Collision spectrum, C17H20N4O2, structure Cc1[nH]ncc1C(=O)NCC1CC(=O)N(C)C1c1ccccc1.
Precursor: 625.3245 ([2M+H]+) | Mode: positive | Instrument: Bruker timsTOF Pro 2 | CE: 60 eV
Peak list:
#Product m/z	rel. int.
109.0399	100
176.1077	12
205.1336	6
188.1071	3
